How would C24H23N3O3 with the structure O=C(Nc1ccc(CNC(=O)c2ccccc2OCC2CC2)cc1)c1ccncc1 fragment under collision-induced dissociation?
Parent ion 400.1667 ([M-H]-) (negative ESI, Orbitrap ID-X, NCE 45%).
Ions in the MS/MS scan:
strong (>30%): 41.9981 [CNO-]
medium (5-30%): 136.0399 [C7H6NO2-] 190.0869 [C11H12NO2-]
